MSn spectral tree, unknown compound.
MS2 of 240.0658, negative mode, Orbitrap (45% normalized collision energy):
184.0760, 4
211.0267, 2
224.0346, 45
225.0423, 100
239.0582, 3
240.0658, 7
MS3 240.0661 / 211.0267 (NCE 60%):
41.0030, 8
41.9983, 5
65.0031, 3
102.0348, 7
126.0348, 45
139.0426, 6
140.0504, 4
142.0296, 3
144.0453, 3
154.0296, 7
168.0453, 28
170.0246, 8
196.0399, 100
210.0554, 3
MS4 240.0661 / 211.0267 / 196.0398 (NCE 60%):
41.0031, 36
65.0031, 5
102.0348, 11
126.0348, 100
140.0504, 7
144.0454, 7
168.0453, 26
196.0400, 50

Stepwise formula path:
C14H10NO3-, minus C2H5 gives C12H5NO3-
adduct: [M-H]-
formula: C14H11NO3
smiles: CC1(C)C(=O)NC2=C1C(=O)C(=O)c1ccccc12
